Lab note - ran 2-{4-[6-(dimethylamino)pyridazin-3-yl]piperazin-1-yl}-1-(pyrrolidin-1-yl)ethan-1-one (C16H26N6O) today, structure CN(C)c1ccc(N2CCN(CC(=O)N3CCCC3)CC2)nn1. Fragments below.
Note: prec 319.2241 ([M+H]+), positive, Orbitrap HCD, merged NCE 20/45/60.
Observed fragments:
BEGIN PEAKS
319.224=1.00 C16H27N6O+
220.156=0.15 C11H18N5+
191.129=0.10 C10H15N4+
165.113=0.83 C8H13N4+
163.098=0.04 C8H11N4+
148.087=0.03 C8H10N3+
139.098=0.13 C6H11N4+
122.071=0.27 C6H8N3+
120.055=0.03 C6H6N3+
84.081=0.05 C5H10N+
82.065=0.10 C5H8N+
80.049=0.03 C5H6N+
56.049=0.02 C3H6N+
44.049=0.04 C2H6N+
END PEAKS
